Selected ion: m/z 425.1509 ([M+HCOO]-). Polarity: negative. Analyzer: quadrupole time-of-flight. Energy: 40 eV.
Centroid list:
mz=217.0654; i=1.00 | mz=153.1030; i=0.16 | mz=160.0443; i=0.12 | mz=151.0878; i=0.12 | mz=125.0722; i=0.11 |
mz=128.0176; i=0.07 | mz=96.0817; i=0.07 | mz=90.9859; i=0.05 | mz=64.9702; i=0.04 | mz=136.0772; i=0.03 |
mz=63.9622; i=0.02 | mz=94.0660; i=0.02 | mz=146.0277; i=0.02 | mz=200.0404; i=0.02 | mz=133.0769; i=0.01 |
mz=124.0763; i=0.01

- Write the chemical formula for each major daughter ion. 217.0654 C8H13N2O3S-; 160.0443 C6H10NO2S-; 153.1030 C8H13N2O-; 151.0878 C8H11N2O-; 128.0176 C5H6NOS-; 125.0722 C6H9N2O-; 96.0817 C6H10N-; 90.9859 C2H3O2S-
- Identify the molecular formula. C17H24N4O4S
- What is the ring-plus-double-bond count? 8
- SMILES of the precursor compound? Cc1cc(C)ncc1CNC(=O)N1CC2(C1)C(C(=O)NC)CCS2(=O)=O
